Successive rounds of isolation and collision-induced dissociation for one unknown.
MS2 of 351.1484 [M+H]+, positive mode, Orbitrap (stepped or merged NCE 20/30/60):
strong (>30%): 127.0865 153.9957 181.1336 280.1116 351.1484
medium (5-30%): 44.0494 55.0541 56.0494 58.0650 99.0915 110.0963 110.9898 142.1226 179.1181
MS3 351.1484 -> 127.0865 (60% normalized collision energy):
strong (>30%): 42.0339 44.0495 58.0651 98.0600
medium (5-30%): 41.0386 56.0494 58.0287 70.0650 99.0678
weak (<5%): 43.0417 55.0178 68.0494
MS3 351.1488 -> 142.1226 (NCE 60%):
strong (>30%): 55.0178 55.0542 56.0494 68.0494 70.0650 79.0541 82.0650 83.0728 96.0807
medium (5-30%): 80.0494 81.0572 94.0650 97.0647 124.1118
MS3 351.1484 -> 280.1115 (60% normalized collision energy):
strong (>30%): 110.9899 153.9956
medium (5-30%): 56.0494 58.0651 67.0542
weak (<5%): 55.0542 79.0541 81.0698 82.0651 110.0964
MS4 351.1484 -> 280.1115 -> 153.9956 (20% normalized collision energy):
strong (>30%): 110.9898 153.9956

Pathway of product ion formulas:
C16H23N4O3S+ -(C10H12N2O2S)-> C6H11N2O+
C16H23N4O3S+ -(C8H7N3O2S)-> C8H16NO+
C16H23N4O3S+ -(C3H5NO)-> C13H18N3O2S+ -(C7H14N2)-> C6H4NO2S+
1. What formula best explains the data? C16H22N4O3S
2. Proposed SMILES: CN1CCC(N2CCC(NC(=O)c3ccc(C(N)=O)s3)CC2)C1=O
